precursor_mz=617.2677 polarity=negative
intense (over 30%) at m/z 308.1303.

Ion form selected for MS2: [2M-H]-. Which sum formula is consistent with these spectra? C16H20FNO4. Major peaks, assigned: 308.1303 C16H19FNO4-. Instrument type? Bruker timsTOF Pro 2. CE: 20 eV. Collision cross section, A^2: 242.4.
